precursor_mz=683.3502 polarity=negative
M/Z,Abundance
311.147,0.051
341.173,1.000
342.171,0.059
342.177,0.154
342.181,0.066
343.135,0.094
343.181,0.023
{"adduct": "[2M-H]-", "formula": "C17H22N6O2", "precursor_ion": "C34H43N12O4-", "fragments": "341.173 C17H21N6O2-", "instrument": "Bruker timsTOF Pro 2", "collision_energy": "40 eV", "ccs": "255.8"}
